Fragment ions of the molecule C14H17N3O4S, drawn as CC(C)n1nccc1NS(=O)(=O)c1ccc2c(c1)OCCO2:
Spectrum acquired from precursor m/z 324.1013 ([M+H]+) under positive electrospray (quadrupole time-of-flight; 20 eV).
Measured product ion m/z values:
Large (above 30% of base peak)	282.0548 [C11H12N3O4S+]
Medium (5-30%)	199.0062 [C8H7O4S+] 216.0772 284.0530 324.1018 [C14H18N3O4S+]
Small (below 5%)	136.0519 218.0922 264.0442 [C11H10N3O3S+]
Collision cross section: 173.8
